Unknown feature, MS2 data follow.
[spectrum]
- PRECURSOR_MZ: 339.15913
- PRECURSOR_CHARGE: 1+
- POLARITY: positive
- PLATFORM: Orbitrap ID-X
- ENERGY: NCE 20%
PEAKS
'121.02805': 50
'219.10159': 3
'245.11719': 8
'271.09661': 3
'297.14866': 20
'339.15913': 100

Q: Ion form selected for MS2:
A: [M+H]+
Q: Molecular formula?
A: C21H22O4
Q: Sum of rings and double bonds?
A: 11
Q: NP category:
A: Shikimates and Phenylpropanoids > Flavonoids > Chalcones
Q: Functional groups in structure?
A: ketone; phenol; methoxy; benzene ring
Q: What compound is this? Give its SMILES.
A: C=C(C)C(C)c1cc(C=CC(=O)c2ccc(O)cc2)c(OC)cc1O
Q: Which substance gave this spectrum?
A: Licochalcone E
Q: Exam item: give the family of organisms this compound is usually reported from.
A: Fabaceae
